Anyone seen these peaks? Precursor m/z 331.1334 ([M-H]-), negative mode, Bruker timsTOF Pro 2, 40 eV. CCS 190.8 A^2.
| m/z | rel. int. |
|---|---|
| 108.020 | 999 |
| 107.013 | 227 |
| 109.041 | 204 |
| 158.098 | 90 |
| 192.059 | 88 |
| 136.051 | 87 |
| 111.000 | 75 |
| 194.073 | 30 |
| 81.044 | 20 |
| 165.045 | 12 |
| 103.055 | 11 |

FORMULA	C17H21ClN4O
SMILES	CCn1cc(NC(=O)N2CCC(c3ccc(Cl)cc3)CC2)cn1
